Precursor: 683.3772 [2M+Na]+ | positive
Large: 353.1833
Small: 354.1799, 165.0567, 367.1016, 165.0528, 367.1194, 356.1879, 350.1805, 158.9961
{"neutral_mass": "330.1943", "formula": "C19H26N2O3", "fragments": "353.1833 C19H26N2NaO3+", "groups": "amide; benzene ring", "smiles": "CCN(CC(=O)Nc1c(C)cccc1C)C(=O)C1CC2CCC1O2", "instrument": "Bruker timsTOF Pro 2", "collision_energy": "60 eV", "ccs": "252.2"}
